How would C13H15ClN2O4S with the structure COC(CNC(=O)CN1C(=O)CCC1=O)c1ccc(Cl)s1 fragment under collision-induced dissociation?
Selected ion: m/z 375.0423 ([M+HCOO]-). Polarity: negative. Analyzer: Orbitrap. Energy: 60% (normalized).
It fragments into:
261.033  4 [C12H9N2O3S-]
122.006  18 [C6H4NS-]
98.024  36 [C4H4NO2-]
44.998  100
41.998  3 [CNO-]
